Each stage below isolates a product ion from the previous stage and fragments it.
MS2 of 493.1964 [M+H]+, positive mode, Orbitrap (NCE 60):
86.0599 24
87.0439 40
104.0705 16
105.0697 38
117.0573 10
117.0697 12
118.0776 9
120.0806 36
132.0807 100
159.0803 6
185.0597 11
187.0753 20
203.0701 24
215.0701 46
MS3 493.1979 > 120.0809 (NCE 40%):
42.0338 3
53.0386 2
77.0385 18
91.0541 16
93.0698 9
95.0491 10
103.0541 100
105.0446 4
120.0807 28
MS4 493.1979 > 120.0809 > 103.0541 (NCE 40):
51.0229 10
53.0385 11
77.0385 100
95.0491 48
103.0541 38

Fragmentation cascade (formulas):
C27H29N2O7+ -(C19H19NO7)-> C8H10N+ -(H3N)-> C8H7+
1. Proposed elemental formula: C27H28N2O7
2. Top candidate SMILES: N(CCCC(=O)O)C(=O)C(Cc1ccccc1)NC(=O)COc1ccc2c3c(c(=O)oc2c1)CCC3
